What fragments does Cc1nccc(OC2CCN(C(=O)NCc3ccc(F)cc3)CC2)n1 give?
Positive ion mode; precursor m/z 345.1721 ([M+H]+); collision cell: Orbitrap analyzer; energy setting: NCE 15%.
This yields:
235.1243 100 C13H16FN2O+
111.0552 73 C5H7N2O+
84.0807 42 C5H10N+
345.1723 5 C18H22FN4O2+
194.1289 2 C10H16N3O+
